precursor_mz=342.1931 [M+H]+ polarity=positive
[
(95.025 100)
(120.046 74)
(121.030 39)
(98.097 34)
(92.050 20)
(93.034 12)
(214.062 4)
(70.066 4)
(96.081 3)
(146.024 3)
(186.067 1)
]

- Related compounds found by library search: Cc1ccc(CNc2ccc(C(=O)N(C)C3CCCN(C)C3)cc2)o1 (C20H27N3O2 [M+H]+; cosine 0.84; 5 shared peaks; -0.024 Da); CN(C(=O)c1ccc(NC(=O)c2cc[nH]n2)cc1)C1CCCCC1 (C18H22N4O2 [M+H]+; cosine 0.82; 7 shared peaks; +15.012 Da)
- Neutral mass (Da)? 341.1852
- Assigned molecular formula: C18H23N5O2
- Note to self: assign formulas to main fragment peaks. 120.046 C7H6NO+, 98.097 C6H12N+, 95.025 C4H3N2O+, 93.034 C6H5O+, 92.050 C6H6N+
- Which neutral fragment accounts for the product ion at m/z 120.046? C11H18N4O
- Ring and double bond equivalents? 10
- Output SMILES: CN1CCCC(N(C)C(=O)c2ccc(NC(=O)c3cc[nH]n3)cc2)C1
- Which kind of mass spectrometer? Bruker timsTOF Pro 2
- Collision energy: 60 eV
- Collision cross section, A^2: 179.3
